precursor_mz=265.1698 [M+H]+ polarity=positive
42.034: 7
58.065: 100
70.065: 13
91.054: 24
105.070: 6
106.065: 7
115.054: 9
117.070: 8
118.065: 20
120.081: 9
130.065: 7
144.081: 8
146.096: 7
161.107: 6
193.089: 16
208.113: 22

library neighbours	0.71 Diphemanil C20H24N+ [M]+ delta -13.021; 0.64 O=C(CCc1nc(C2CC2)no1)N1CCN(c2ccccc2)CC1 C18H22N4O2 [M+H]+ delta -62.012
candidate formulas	C18H20N2 (-0.5 ppm), C8H18F2N8 (+1.0 ppm), C15H21FN2O (-4.8 ppm); 4 CHNOPSFCl formulas within 5 ppm
formula	C18H20N2
fragments	208.113 C15H14N+, 193.089 C14H11N+, 120.081 C8H10N+, 118.065 C8H8N+, 115.054 C9H7+, 91.054 C7H7+, 70.065 C4H8N+, 58.065 C3H8N+
class	Organoheterocyclic compounds > Benzazepines > Dibenzazepines
smiles	CN1CCN2c3ccccc3Cc3ccccc3C2C1
name	mianserin
instrument	Orbitrap ID-X
collision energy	NCE 60%
